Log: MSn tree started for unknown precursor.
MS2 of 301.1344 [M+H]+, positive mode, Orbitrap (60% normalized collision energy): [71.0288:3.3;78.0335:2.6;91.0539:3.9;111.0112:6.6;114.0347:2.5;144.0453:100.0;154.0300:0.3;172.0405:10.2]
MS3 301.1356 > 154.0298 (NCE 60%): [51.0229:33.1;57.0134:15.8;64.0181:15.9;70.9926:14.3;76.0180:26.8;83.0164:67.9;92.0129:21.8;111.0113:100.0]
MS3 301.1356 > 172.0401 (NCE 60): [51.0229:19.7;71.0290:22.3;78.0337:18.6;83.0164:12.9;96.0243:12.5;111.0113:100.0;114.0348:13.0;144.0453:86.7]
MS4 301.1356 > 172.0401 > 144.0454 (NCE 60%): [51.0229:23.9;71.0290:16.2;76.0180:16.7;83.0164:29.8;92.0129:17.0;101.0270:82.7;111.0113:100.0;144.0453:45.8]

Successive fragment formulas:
C17H18FN2O2+ -(C10H13N)-> C7H5FNO2+
C17H18FN2O2+ -(C7H12FN)-> C10H6NO2+ -(CO)-> C9H6NO+
1. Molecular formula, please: C17H17FN2O2
2. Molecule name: 3-fluoro-5-methoxy-2-(3-phenylpyrrolidine-1-carbonyl)pyridine
3. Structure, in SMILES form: COc1cnc(C(=O)N2CCC(c3ccccc3)C2)c(F)c1
